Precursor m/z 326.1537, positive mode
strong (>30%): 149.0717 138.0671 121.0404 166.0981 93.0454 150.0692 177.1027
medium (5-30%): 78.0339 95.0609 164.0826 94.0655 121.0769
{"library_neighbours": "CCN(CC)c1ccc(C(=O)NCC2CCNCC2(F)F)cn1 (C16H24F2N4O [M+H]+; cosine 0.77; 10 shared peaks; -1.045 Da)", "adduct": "[M+H]+", "formula": "C15H23N3O3S", "fragments": "177.1027 C10H13N2O+; 166.0981 C8H12N3O+; 149.0717 C8H9N2O+; 121.0404 C6H5N2O+; 93.0454 C5H5N2+", "smiles": "CCN(CC)c1ccc(C(=O)NC2(C)CCS(=O)(=O)C2)cn1", "instrument": "Bruker timsTOF Pro 2", "collision_energy": "60 eV", "ccs": "182.0"}
